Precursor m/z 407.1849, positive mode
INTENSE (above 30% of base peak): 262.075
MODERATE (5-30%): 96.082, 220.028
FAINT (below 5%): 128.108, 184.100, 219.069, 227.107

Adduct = [M+H]+
Candidate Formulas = C20H27ClN4O3 (+1.1 ppm), C21H27F5S (+5.6 ppm), C13H23F5N6O3 (+6.0 ppm), C11H28F2N8O2S2 (+7.8 ppm); 135 CHNOPSFCl formulas within 10 ppm
Formula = C20H27ClN4O3
Precursor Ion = C20H28ClN4O3+
Fragments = 262.075 C13H13ClN3O+; 220.028 C10H7ClN3O+; 96.082 C6H10N+
Smiles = COCC1(O)CCN(C(=O)Nc2cnn(-c3ccccc3Cl)c2C(C)C)CC1
Instrument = Bruker timsTOF Pro 2
Collision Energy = 40 eV
Ccs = 203.7
